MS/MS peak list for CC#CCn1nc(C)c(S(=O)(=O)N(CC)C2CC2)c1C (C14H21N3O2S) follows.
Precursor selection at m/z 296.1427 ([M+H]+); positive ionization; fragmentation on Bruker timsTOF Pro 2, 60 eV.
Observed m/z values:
strong (>30%): 147.0923 133.0758 132.0682 118.0519 106.0650 97.0765 96.0681 95.0602 92.0493 86.0965 84.0809 80.0498 79.0542 77.0387
medium (5-30%): 148.0999 80.0618
Ion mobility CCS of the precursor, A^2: 167.7
